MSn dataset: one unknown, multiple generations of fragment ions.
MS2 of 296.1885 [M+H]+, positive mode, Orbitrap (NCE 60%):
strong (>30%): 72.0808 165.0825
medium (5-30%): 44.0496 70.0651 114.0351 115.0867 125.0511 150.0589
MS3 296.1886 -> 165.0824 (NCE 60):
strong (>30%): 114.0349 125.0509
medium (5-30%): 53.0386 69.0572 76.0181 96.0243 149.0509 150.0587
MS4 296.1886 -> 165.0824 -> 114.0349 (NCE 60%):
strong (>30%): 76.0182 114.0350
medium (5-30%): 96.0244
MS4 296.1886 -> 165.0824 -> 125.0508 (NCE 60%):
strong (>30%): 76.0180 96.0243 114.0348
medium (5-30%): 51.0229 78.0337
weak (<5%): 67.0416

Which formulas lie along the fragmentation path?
C14H23FN5O+ -(C5H13N3O)-> C9H10FN2+ -(C3H4)-> C6H6FN2+
Formula	C14H22FN5O
Smiles	CN(C)CCNC(=O)NC1CCN(c2ncccc2F)C1
